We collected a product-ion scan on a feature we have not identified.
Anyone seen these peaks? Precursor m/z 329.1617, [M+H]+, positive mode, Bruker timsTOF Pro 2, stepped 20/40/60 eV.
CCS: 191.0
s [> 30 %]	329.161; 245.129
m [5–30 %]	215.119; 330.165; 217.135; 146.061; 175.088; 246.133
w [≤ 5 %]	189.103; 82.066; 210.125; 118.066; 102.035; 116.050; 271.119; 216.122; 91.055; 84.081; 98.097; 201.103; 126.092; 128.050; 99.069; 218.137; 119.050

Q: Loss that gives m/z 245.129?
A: C3H4N2O
Q: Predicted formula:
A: C17H20N4O3
Q: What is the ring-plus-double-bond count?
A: 10
Q: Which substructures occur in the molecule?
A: tertiary amine; nitrile; benzene ring; morpholine
Q: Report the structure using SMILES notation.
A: Cc1noc(C2CN(CCOc3ccc(C#N)cc3)CC(C)O2)n1
